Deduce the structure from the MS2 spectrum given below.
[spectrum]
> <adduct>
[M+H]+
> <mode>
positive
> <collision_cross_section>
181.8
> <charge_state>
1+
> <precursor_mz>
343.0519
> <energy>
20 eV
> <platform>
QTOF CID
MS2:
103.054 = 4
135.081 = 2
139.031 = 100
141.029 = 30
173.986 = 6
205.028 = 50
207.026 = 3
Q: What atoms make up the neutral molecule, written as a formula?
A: C14H15ClN2O4S
Q: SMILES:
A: CNS(=O)(=O)c1ccc(C(=O)NC(C)c2ccc(Cl)cc2)o1
Q: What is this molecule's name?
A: N-[1-(4-chlorophenyl)ethyl]-5-(methylsulfamoyl)furan-2-carboxamide
